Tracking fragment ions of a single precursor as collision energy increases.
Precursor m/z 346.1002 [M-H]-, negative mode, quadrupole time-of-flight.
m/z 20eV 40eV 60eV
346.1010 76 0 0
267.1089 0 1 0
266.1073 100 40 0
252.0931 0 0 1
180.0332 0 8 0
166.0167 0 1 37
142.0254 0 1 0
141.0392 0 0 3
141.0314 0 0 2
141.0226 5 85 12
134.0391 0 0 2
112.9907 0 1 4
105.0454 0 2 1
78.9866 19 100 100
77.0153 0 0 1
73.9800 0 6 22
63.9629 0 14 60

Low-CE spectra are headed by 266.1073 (C13H17ClN3O-); high-CE spectra are headed by 78.9866 (CH3O2S-).
{"formula": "C14H22ClN3O3S", "smiles": "CCC(CC)(CNC(=O)c1[nH]nc(C2CC2)c1Cl)S(C)(=O)=O"}
